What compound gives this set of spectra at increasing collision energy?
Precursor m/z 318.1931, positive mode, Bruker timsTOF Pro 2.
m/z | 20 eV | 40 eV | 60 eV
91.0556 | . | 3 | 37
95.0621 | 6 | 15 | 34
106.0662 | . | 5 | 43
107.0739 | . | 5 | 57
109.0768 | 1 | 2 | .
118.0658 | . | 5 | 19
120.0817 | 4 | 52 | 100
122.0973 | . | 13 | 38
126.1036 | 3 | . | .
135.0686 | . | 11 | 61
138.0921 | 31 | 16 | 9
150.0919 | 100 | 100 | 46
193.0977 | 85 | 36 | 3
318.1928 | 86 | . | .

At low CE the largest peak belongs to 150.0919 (C9H12NO+); by high CE, 120.0817 (C8H10N+) is largest.
Q: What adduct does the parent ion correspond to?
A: [M+H]+
Q: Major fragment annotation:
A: 193.0977 C10H13N2O2+, 150.0919 C9H12NO+, 138.0921 C8H12NO+, 135.0686 C6H7N4+, 122.0973 C8H12N+, 120.0817 C8H10N+, 118.0658 C8H8N+, 107.0739 C7H9N+
Q: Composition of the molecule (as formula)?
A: C16H23N5O2
Q: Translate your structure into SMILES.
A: COc1nc(C)cc(C)c1CNC(=O)N(C)Cc1cnn(C)c1
